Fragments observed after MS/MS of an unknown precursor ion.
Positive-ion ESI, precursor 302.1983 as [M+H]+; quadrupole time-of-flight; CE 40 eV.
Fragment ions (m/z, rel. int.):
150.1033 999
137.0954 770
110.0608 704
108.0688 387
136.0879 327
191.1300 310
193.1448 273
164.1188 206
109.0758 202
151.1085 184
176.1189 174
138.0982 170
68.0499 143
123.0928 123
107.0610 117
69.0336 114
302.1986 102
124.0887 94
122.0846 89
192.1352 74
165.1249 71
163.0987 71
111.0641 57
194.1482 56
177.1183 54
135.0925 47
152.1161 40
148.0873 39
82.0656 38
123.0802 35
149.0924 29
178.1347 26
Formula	C16H23N5O
Groups	tertiary amine; aniline nitrogen; piperazine; pyrimidine
Smiles	C1CN(c2cc(C)nc(C)n2)CCN1Cc1c(C)noc1C
